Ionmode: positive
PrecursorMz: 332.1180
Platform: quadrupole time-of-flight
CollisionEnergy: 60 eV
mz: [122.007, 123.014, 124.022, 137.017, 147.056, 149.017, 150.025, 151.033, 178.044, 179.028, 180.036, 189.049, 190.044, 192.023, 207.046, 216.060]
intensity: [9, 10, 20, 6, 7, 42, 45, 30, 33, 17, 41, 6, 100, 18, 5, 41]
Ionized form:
[M+H]+
Which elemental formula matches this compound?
C15H17N5O2S
SMILES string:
COC1CC(c2nnc(C)o2)N(c2ncnc3sc(C)cc23)C1
